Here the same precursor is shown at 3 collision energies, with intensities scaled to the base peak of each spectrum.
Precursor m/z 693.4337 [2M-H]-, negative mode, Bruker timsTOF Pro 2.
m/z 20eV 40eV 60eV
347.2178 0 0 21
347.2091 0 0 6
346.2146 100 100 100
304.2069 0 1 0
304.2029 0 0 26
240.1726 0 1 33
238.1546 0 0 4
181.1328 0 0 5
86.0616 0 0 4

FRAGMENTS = 346.2146 C19H28N3O3-; 304.2029 C17H26N3O2-; 240.1726 C12H22N3O2-
FORMULA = C19H29N3O3
SMILES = CC(=O)N1CCN(CCNC(=O)C(C)(C)Cc2ccc(O)cc2)CC1
